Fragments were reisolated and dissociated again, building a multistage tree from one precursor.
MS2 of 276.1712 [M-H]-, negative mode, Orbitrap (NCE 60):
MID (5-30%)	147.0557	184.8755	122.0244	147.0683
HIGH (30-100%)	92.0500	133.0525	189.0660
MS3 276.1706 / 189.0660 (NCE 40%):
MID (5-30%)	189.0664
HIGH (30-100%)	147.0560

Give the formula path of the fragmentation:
C15H22N3O2-, minus C5H13N gives C10H9N2O2-
Give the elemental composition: C15H23N3O2
So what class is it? Benzenoids > Benzene and substituted derivatives > Benzoic acids and derivatives
Proposed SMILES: CCN(CC)CCNC(=O)c1ccc(NC(C)=O)cc1
Identity: N-Acetylprocainamide
